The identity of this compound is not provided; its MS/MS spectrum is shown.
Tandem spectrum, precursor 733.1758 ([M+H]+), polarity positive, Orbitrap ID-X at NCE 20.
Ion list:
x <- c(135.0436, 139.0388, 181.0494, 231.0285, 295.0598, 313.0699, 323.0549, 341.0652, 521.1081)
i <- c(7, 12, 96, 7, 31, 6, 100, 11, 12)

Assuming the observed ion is [M+H]+, M is 733.1758 - 1.0073 = 732.1685 Da.
Candidates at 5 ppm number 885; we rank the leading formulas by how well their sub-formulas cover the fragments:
C35H28N10O5S2 0.0 ppm, 100%
C33H36F4O10S2 -0.1 ppm, 100%
C37H32O16 -0.7 ppm, 100%
Tie-break: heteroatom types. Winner C37H32O16 (-0.7 ppm, RDBE 22); runner-up C35H28N10O5S2 needs more element kinds.
Fragments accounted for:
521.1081 C27H21O11+, loss of C10H12O5
341.0652 C18H13O7+, loss of C19H20O9
323.0549 C18H11O6+, loss of C19H22O10
313.0699 C17H13O6+, loss of C20H20O10
295.0598 C17H11O5+, loss of C20H22O11
231.0285 C12H7O5+, loss of C25H26O11
181.0494 C9H9O4+, loss of C28H24O12
139.0388 C7H7O3+, loss of C30H26O13
135.0436 C8H7O2+, loss of C29H26O14
For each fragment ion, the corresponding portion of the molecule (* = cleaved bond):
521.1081 *C(=O)C1c2c(C=CC(=O)OC(Cc3ccc(O)c(O)c3)C(=O)O)ccc(O)c2OC1c1ccc(O)c(O)c1
323.0549 *C(=O)C=Cc1ccc(O)c2c1C(C(*)=O)C(c1ccc(O)c(O)c1)O2
181.0494 *C(Cc1ccc(O)c(O)c1)C(=O)O
139.0388 *OC(*)c1ccc(O)c(O)c1
The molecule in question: 9''-Methyl salvianolate B (C37H32O16), SMILES c12c(C=CC(=O)OC(Cc3ccc(O)c(O)c3)C(=O)O)ccc(O)c1OC(c1ccc(O)c(O)c1)C2C(=O)OC(Cc1ccc(O)c(O)c1)C(=O)OC.
What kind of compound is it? Phenylpropanoids and polyketides / 2-arylbenzofuran flavonoids
